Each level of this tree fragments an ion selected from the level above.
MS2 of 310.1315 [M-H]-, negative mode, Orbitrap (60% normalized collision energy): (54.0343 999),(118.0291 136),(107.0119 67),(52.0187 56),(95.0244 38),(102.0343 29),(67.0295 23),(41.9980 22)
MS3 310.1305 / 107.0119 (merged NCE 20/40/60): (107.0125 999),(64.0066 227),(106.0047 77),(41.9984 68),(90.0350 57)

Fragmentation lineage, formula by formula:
C16H16N5O2-, minus C12H15N2O gives C4HN3O-
{"formula": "C16H17N5O2", "smiles": "COc1ccc(-c2cc(C(=O)Nc3cnn(C)c3)n(C)n2)cc1", "name": "3-(4-methoxyphenyl)-1-methyl-N-(1-methyl-1H-pyrazol-4-yl)-1H-pyrazole-5-carboxamide"}
